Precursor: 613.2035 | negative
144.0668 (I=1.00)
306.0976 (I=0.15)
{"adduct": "[2M-H]-", "formula": "C15H17NO6", "fragments": "306.0976 C15H16NO6-; 144.0668 C6H10NO3-", "rdbe": "8", "groups": "carboxylic acid; amide; benzene ring; morpholine", "smiles": "O=C(O)CC1COCCN1C(=O)Cc1ccc2c(c1)OCO2", "name": "2-{4-[2-(1,3-dioxaindan-5-yl)acetyl]morpholin-3-yl}acetic acid", "instrument": "Bruker timsTOF Pro 2", "collision_energy": "40 eV", "ccs": "236.3"}
